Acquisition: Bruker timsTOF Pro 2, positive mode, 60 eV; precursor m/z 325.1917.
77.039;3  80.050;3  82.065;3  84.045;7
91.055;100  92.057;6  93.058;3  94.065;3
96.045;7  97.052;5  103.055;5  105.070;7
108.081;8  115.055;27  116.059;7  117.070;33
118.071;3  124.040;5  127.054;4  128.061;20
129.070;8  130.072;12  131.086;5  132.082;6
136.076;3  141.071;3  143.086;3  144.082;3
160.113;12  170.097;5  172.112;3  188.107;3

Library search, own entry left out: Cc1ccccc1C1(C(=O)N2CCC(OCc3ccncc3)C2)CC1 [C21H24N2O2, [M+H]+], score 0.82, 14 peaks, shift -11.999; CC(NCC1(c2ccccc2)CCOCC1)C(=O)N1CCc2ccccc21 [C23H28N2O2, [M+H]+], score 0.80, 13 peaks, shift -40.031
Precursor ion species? [M+H]+
Give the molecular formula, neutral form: C20H24N2O2
Formula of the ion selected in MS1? C20H25N2O2+
Annotate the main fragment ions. 117.070 C9H9+, 115.055 C9H7+, 91.055 C7H7+
What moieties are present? amide, benzene ring, piperidine
Structure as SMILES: Cc1nc(CC2CC2)oc1C(=O)N1CCCC(c2ccccc2)C1
